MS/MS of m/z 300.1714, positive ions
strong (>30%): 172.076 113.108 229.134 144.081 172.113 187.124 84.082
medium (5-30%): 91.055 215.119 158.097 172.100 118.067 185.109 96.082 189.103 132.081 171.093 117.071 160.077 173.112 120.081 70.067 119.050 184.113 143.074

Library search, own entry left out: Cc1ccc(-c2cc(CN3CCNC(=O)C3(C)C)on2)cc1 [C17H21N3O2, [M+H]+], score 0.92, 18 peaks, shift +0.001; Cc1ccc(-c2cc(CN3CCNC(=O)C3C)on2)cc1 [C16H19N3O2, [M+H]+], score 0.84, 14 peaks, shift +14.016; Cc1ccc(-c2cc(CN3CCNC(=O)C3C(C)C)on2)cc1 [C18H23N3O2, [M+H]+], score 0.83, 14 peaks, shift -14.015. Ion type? [M+H]+. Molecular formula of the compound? C17H21N3O2. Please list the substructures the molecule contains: lactam; tertiary amine; benzene ring; piperazine. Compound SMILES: CCC1C(=O)NCCN1Cc1cc(-c2ccc(C)cc2)no1. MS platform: Bruker timsTOF Pro 2. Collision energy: 40 eV. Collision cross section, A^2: 179.7.
